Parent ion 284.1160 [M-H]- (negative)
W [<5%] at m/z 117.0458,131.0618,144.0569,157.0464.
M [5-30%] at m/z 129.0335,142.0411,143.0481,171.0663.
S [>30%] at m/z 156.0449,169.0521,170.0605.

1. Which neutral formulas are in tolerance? C11H16FN5O3 (-1.5 ppm), C14H15N5O2 (+2.5 ppm), C8H17F2N5O4 (-5.6 ppm); 21 CHNOPSFCl formulas within 10 ppm
2. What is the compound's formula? C14H15N5O2
3. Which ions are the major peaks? 169.0521 C9H5N4-, 117.0458 C7H5N2-
4. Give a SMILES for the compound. Cc1cc(-c2noc(C(C)(C)C(N)=O)n2)cc2nc[nH]c12
5. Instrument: Bruker timsTOF Pro 2
6. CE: 60 eV
